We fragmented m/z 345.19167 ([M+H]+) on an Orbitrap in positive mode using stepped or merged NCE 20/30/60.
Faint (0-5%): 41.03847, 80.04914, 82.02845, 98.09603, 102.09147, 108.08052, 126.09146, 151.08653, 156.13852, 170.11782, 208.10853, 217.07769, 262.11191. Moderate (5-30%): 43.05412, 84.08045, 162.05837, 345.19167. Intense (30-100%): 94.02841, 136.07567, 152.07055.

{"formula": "C18H24N4O3", "smiles": "C(CC)n1cccc1C(=O)N1CCC2CCC21c1nnc(COC)o1"}
